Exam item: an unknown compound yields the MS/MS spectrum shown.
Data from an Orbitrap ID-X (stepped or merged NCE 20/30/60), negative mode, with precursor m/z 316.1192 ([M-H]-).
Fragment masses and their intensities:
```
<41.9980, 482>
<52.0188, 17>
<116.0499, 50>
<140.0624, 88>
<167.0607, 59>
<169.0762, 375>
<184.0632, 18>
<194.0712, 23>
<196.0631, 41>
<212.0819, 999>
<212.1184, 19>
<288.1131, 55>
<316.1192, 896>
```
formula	C18H15N5O
smiles	O=C(NN=Cc1cccnc1)c1[nH]nc2c1CCc1ccccc1-2
